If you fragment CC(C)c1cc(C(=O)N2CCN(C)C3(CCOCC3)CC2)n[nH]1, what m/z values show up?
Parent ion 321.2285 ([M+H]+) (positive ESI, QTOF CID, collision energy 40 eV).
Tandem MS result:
abundant, >30%: 194.1294 [C10H16N3O+] 180.1136 [C9H14N3O+] 137.0720 [C7H9N2O+]
less abundant, 5-30%: 136.0877 [C7H10N3+]
low abundance, <5%: 290.1872 [C16H24N3O2+] 260.1763 [C15H22N3O+]
